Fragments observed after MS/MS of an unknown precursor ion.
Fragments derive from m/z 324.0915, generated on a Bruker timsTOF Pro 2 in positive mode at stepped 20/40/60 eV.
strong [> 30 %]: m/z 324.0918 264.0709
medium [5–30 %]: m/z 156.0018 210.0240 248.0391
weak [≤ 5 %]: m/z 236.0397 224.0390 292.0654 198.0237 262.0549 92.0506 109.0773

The [M+H]+ assignment implies a neutral mass of 324.0915 - 1.0073 = 323.0842 Da.
Filtering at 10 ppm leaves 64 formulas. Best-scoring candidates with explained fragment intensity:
C10H12F3N5O4 +0.3 ppm, 100%
C16H13N5OS +0.4 ppm, 100%
C15H15ClFN3O2 +1.7 ppm, 100%
Fragment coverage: C15H15ClFN3O2 equals C10H12F3N5O4. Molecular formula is C15H15ClFN3O2 (+1.7 ppm, RDBE 9).
Interpreting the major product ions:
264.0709 C13H12ClFN3+, loss of C2H4O2
248.0391 C12H8ClFN3+, loss of C3H8O2
236.0397 C11H8ClFN3+, loss of C4H8O2
224.0390 C10H8ClFN3+, loss of C5H8O2
210.0240 C9H6ClFN3+, loss of C6H10O2
This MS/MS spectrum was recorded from COC(=O)C1CCc2nnc(-c3ccc(Cl)cc3F)n2CC1, which has the formula C15H15ClFN3O2.
